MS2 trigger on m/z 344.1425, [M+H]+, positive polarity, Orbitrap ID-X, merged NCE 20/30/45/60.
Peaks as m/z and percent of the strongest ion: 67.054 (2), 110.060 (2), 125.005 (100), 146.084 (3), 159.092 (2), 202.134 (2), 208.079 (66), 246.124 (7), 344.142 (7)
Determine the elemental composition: C18H21N3O2S. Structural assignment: Cc1csc(C(=O)N2CCC(COc3ccc(C4CC4)nn3)C2)c1.
